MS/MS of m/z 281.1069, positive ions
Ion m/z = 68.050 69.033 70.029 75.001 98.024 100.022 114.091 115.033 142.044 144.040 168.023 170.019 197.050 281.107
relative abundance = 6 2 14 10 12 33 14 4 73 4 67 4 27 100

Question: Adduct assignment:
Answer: [M+H]+
Question: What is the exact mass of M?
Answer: 280.0994
Question: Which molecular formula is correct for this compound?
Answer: C12H16N4O2S
Question: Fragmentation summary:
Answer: 197.050 C7H9N4OS+, 168.023 C6H6N3OS+, 142.044 C5H8N3S+, 114.091 C6H12NO+, 70.029 C3H4NO+, 68.050 C4H6N+
Question: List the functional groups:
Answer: alcohol; urea; piperidine
Question: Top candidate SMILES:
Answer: O=C(Nc1nc(C2CC2)ns1)N1CCC2(O)CC2C1
Question: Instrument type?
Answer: Bruker timsTOF Pro 2
Question: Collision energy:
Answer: 20/40/60 eV combined
Question: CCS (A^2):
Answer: 166.4
